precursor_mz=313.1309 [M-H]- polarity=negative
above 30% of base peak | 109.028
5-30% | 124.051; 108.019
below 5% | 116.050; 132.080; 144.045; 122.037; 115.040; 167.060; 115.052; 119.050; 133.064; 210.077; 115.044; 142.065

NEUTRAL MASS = 314.1379
FORMULA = C16H18N4O3
SMILES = COc1cc(NC(=O)N2CCOC(c3ccccc3)C2)ncn1
INSTRUMENT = Bruker timsTOF Pro 2
COLLISION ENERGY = 60 eV
CCS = 261.2
